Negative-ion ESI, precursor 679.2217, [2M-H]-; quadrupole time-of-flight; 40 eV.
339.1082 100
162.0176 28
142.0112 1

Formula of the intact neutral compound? C15H15F3N4O2. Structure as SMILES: O=c1[nH]c(C(=O)NCc2cccnc2N(C)C)ccc1C(F)(F)F. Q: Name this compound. N-{[2-(dimethylamino)pyridin-3-yl]methyl}-6-oxo-5-(trifluoromethyl)-1,6-dihydropyridine-2-carboxamide.
